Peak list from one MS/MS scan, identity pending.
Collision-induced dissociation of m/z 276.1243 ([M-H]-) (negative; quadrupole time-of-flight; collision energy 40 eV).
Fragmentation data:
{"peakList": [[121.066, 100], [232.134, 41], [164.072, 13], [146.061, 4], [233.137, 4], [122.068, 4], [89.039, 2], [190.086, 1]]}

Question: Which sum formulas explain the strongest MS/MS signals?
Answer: 232.134 C14H18NO2-; 164.072 C9H10NO2-; 146.061 C9H8NO-; 121.066 C8H9O-
Question: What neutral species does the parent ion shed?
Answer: CO2 (carbon dioxide) to 232.134
Question: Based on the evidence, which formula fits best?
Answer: C15H19NO4
Question: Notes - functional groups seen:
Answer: carboxylic acid, amide, methoxy, benzene ring, piperidine
Question: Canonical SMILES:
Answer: COCc1ccc(C(=O)N2CCCC(C(=O)O)C2)cc1
